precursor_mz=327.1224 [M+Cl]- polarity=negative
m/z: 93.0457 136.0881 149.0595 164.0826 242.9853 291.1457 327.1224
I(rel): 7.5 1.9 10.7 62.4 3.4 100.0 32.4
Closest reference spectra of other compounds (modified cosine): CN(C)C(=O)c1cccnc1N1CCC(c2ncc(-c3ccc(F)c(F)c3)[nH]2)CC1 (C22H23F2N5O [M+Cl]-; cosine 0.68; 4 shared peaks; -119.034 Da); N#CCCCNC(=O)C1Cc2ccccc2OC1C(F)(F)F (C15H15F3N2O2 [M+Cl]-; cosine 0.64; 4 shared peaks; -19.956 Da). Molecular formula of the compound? C14H20N4O3. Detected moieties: amide; urea; pyridine. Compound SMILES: CN(C)C(=O)c1cc(NC(=O)NC2(C)CCOC2)ccn1. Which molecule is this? N,N-dimethyl-4-{[(3-methyloxolan-3-yl)carbamoyl]amino}pyridine-2-carboxamide. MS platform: Orbitrap ID-X. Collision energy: stepped or merged NCE 15/20/60.
